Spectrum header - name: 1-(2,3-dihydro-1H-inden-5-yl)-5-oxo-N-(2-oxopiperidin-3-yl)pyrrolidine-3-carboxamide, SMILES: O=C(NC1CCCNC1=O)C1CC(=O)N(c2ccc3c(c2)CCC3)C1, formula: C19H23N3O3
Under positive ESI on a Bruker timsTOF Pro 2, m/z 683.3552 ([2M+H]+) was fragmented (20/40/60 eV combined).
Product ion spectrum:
146.097; I=0.249
197.093; I=0.190
342.183; I=1.000
683.355; I=0.021
CCS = 253.0
